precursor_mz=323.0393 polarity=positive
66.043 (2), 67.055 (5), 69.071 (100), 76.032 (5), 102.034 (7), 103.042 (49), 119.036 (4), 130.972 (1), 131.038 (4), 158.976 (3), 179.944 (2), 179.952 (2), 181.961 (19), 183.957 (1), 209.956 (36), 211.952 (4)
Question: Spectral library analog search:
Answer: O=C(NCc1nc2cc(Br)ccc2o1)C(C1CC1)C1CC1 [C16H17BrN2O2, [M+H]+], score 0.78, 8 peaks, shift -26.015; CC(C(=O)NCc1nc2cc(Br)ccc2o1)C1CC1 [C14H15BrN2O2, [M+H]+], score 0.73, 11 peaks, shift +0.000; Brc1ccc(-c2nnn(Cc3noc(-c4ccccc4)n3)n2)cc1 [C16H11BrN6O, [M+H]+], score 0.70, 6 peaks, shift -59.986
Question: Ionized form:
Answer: [M+H]+
Question: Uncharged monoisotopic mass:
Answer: 322.0317
Question: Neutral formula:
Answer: C14H15BrN2O2
Question: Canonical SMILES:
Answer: CC1(C(=O)NCc2nc3cc(Br)ccc3o2)CCC1
Question: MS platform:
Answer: Bruker timsTOF Pro 2
Question: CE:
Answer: 60 eV
Question: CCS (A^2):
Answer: 169.3
